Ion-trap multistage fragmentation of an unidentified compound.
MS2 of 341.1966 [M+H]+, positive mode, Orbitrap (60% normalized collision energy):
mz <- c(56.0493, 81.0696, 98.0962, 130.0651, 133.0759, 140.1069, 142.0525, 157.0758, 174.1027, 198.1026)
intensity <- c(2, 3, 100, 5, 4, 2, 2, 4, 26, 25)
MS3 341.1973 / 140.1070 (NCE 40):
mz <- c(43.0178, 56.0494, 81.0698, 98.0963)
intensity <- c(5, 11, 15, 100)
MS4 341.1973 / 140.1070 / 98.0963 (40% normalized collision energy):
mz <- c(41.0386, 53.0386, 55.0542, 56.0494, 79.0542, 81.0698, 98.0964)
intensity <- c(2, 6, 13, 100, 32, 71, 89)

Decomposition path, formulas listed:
C19H25N4O2+, minus C11H11N3O gives C8H14NO+, minus C2H2O gives C6H12N+
Q: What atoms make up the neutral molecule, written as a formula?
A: C19H24N4O2
Q: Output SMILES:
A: CC(=O)NC1(C(=O)Nc2cc(C)n(-c3ccccc3)n2)CCCCC1
